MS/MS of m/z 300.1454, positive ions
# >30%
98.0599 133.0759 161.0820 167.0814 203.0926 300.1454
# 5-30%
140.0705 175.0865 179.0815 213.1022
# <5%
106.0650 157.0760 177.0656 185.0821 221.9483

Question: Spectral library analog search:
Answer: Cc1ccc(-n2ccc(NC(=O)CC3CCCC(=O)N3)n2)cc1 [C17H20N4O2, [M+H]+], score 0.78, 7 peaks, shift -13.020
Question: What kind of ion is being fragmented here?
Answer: [M+H]+
Question: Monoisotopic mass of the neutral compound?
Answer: 299.1382
Question: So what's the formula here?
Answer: C15H17N5O2
Question: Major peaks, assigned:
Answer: 203.0926 C10H11N4O+; 185.0821 C10H9N4+; 161.0820 C8H9N4+; 140.0705 C7H10NO2+; 98.0599 C5H8NO+
Question: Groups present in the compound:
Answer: amide; lactam; benzene ring
Question: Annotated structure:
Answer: O=C(CC1CCCC(=O)N1)Nc1cn(-c2ccccc2)nn1
Question: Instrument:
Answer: Orbitrap ID-X
Question: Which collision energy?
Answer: 20% (normalized)
